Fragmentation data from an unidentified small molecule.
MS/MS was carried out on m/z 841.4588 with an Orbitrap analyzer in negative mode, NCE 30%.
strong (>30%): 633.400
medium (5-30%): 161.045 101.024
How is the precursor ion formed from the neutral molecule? [M+HCOO]-. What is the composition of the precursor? C43H69O16-. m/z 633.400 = C36H57O9-. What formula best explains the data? C42H68O14. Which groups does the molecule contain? ester; alcohol; glycoside. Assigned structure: CC1(C)CCC2(C(=O)OC3OC(CO)C(O)C(O)C3O)C(O)CC3(C)C(=CCC4C5(C)CCC(OC6OC(CO)C(O)C(O)C6O)C(C)(C)C5CCC43C)C2C1. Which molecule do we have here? Eclalbasaponin I. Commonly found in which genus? Eclipta.
